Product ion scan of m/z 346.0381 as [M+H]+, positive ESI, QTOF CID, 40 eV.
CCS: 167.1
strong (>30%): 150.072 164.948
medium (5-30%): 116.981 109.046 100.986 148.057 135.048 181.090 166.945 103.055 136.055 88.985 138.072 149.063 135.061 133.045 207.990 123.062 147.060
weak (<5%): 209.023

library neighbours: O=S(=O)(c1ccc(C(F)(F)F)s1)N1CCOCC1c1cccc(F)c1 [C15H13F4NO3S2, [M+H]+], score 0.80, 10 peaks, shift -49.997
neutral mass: 345.0305
formula: C14H13F2NO3S2
precursor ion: C14H14F2NO3S2+
fragments: 207.990 C6H7FNO2S2+; 181.090 C10H12FNO+; 147.060 C10H8F+; 138.072 C8H9FN+; 136.055 C8H7FN+; 135.061 C9H8F+
groups: sulfonamide; benzene ring; morpholine; thiophene; aryl fluoride
smiles: O=S(=O)(c1sccc1F)N1CCOCC1c1cccc(F)c1
